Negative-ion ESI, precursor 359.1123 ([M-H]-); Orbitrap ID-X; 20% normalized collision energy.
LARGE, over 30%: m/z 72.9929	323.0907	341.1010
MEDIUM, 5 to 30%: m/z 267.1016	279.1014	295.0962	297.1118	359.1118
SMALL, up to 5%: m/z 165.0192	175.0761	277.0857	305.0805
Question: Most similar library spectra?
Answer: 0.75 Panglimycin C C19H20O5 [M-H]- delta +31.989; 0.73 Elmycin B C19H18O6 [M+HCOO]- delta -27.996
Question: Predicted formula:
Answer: C19H20O7
Question: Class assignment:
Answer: Benzenoids > Tetralins
Question: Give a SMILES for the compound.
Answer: CC1CC(=O)C2C(O)(C1)CC(O)C13OC21C(=O)c1cccc(O)c1C3O
